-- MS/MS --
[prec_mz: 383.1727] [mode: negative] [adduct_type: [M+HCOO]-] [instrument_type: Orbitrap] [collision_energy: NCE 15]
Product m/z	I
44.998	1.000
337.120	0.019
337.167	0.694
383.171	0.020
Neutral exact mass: 338.1743. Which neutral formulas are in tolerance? C11H24ClFN8O (-0.2 ppm), C19H22N4O2 (+0.7 ppm), C11H23F5N4O2 (+1.1 ppm), C16H31FO2S2 (-1.3 ppm), C11H26N6O4S (+2.6 ppm); 20 CHNOPSFCl formulas within 5 ppm. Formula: C19H22N4O2. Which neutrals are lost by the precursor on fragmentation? CH2O2 (formic acid from the adduct) to 337.167. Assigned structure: Cn1c(=O)c2ccnn2c2ccc(C(=O)NC3CCCCCC3)cc21. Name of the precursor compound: N-CYCLOHEPTYL-5-METHYL-4-OXO-4H,5H-PYRAZOLO[1,5-A]QUINOXALINE-7-CARBOXAMIDE.
